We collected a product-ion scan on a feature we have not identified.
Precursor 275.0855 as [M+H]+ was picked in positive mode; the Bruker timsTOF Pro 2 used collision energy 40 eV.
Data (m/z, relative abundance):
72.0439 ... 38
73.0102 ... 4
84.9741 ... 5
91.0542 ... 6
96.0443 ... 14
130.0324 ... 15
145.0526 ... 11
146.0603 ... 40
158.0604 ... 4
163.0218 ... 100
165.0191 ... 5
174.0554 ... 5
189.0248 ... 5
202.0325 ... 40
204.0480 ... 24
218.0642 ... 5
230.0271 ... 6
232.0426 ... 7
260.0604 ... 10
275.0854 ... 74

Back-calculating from [M+H]+, 275.0855 - 1.0073 yields a neutral mass of 274.0782 Da.
Candidates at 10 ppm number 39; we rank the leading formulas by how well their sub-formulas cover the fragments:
C7H11FN8OS +7.9 ppm, 100%
C14H14N2O2S +2.3 ppm, 98%
C9H15ClN6S +5.4 ppm, 89%
C6H16ClFN6OS +1.2 ppm, 86%
C11H15FN2O3S -1.9 ppm, 69%
Fragment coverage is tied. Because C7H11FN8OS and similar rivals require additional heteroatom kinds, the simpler C14H14N2O2S is chosen (+2.3 ppm; RDBE 9).
Here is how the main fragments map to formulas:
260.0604 C13H12N2O2S+, loss of a methyl radical (CH3)
232.0426 C12H10NO2S+, loss of C2H5N
230.0271 C12H8NO2S+, loss of dimethylamine or ethylamine (C2H7N)
204.0480 C11H10NOS+, loss of C3H5NO
202.0325 C11H8NOS+, loss of C3H7NO
189.0248 C10H7NOS+, loss of C4H8NO
91.0542 C7H7+, loss of C7H8N2O2S; benzyl/tropylium
72.0439 C3H6NO+, loss of C11H9NOS
Substructures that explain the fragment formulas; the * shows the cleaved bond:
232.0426 *C(=O)c1cnc(-c2ccc3c(c2)CCO3)s1
230.0271 *C(=O)c1cnc(-c2ccc3c(c2)CCO3)s1
204.0480 *c1cnc(-c2ccc3c(c2)CCO3)s1
202.0325 *c1cnc(-c2ccc3c(c2)CCO3)s1
ID: CN(C)C(=O)c1cnc(-c2ccc3c(c2)CCO3)s1  FORMULA: C14H14N2O2S
